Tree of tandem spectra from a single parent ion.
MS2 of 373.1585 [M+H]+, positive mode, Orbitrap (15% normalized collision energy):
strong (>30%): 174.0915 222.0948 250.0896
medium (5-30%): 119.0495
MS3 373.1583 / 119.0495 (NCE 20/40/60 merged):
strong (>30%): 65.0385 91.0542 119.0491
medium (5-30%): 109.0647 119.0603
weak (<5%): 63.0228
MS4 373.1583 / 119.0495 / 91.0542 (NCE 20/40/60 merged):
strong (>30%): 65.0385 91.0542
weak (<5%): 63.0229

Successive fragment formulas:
C20H25N2O3S+, minus C12H18N2O2S gives C8H7O+, minus CO gives C7H7+
1. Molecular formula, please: C20H24N2O3S
2. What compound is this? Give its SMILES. COc1ccc(NC(=O)C(CCSC)NC(=O)c2ccc(C)cc2)cc1
